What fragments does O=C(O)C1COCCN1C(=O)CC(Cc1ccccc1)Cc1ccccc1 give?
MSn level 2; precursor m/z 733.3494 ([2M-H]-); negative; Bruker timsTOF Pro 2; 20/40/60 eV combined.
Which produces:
130.0512 12
235.1130 3
253.1235 64
366.1720 100
